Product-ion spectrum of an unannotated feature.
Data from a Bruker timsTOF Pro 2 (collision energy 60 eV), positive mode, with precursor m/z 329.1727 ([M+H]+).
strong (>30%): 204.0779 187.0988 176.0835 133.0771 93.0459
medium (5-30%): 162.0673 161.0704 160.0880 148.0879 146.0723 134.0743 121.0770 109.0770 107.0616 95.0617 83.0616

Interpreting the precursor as [M+H]+ gives M = 329.1727 - 1.0073, i.e. 328.1654 Da.
Q: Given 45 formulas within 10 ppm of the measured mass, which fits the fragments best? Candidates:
C16H20N6O2 +2.0 ppm, 100%
C11H21ClN10 +4.6 ppm, 92%
C13H24N6O2S -8.3 ppm, 94%
Given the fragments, C16H20N6O2 is the most plausible formula (+2.0 ppm; RDBE 10).
Fragment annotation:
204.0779 C10H10N3O2+, loss of C6H11N3
187.0988 C10H11N4+, loss of C6H10N2O2
176.0835 C9H10N3O+, loss of C7H11N3O
133.0771 C8H9N2+, loss of C8H12N4O2
93.0459 C5H5N2+, loss of C11H16N4O2
Explained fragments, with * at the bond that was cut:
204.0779 *C(=O)CCC(*)NC(=O)c1nccc(C)n1
93.0459 *c1nccc(C)n1
This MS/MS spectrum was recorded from Cc1ccnc(C(=O)NC2CCC(=O)N(C)C2c2nccn2C)n1, which has the formula C16H20N6O2.
